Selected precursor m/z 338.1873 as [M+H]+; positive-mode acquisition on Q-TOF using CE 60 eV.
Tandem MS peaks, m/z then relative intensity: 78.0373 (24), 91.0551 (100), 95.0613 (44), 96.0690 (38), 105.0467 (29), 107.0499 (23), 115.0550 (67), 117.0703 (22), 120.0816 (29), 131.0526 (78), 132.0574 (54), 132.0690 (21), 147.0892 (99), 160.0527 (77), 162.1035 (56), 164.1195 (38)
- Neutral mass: 337.1790
- PRECURSOR_FORMULA: C20H24N3O2+
- Which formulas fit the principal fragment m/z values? 162.1035 C9H12N3+, 160.0527 C8H6N3O+, 132.0574 C7H6N3+, 115.0550 C9H7+, 91.0551 C7H7+
- Which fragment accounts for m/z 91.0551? C7H7+
- The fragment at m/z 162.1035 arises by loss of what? C11H12O2
- What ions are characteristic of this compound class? 91.0551 = benzyl/tropylium
- Composition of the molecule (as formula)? C20H23N3O2
- Ring/double-bond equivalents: 11
- Which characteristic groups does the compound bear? amide, methoxy, benzene ring, pyridine, pyrrolidine
- Structure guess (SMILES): COc1ccccc1C1CC1C(=O)Nc1ccc(N2CCCC2)cn1
